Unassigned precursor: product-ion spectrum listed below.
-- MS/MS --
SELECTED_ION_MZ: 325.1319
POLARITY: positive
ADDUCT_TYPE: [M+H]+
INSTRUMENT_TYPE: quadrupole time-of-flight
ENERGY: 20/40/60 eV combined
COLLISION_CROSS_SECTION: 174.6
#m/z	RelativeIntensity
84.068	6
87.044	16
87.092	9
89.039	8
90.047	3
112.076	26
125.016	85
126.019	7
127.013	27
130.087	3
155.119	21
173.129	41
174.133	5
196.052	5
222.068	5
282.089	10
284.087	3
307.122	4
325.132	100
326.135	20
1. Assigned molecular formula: C16H21ClN2O3
2. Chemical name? 4-{4-[2-(2-chlorophenyl)acetyl]piperazin-1-yl}butanoic acid
3. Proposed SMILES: O=C(O)CCCN1CCN(C(=O)Cc2ccccc2Cl)CC1
